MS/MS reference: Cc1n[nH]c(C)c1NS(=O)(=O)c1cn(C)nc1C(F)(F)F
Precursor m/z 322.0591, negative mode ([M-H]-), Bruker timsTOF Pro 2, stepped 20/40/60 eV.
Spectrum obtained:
strong (>30%): 149.033 [C5H4F3N2-] 322.060 [C10H11F3N5O2S-]
medium (5-30%): 106.004 109.021 [C5H2FN2-] 212.995 [C5H4F3N2O2S-]
weak (<5%): 134.010
